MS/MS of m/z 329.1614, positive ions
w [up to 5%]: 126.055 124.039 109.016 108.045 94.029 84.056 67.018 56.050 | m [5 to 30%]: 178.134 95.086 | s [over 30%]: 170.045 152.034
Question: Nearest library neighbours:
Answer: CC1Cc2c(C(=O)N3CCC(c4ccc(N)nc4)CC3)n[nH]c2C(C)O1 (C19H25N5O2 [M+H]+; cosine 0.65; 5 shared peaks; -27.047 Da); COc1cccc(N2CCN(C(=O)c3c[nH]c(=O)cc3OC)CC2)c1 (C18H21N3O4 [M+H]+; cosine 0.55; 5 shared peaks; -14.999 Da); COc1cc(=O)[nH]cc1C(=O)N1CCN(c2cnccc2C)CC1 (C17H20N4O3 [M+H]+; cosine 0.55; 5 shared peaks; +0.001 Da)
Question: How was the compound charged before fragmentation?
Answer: [M+H]+
Question: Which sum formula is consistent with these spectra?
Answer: C17H20N4O3
Question: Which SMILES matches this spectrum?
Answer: c1(OC)cc[nH]c(=O)c1C(=O)Nc1cc(C2CC3CCC2C3)[nH]n1
Question: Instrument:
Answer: Orbitrap ID-X
Question: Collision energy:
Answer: 60% (normalized)
